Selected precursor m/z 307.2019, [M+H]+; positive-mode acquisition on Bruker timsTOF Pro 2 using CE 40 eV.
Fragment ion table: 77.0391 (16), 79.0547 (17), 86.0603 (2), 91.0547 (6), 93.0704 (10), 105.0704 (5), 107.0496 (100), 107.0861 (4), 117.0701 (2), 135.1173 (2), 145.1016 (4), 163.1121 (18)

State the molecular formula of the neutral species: C17H26N2O3
Candidate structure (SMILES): CNC(=O)C1CN(Cc2cccc(OCC(C)C)c2)CCO1
Identify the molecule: N-methyl-4-{[3-(2-methylpropoxy)phenyl]methyl}morpholine-2-carboxamide
